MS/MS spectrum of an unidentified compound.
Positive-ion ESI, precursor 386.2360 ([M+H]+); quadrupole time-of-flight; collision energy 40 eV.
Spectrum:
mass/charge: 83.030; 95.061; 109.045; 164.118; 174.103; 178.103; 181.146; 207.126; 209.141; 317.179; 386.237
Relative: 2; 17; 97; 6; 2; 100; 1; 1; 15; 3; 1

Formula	C21H28FN5O
Groups	amide; tertiary amine; benzene ring; pyrrolidine; aryl fluoride
Smiles	CC(C)c1nnc2n1CC(NC(=O)C1CCCN1Cc1ccc(F)cc1)CC2
